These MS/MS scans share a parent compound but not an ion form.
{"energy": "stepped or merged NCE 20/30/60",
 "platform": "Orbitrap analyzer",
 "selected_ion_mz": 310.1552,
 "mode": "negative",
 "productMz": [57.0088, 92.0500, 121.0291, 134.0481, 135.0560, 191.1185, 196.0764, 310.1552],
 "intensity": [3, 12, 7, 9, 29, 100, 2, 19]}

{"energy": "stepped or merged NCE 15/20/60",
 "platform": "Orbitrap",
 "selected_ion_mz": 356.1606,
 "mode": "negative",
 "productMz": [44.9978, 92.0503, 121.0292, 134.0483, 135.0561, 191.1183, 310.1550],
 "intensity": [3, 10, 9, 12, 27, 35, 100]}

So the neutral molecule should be 311.1625 from 310.1552 as [M-H]-, 311.1624 from 356.1606 as [M+HCOO]-.
{"formula": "C18H21N3O2", "fragments": "from the [M-H]- precursor, 191.1185 C11H15N2O-, 135.0560 C7H7N2O-, 134.0481 C7H6N2O-, 92.0500 C6H6N-", "smiles": "CC(C)(C)N(NC(=O)Nc1ccccc1)C(=O)c1ccccc1", "name": "2-benzoyl-2-tert-butyl-N-phenylhydrazinecarboxamide"}
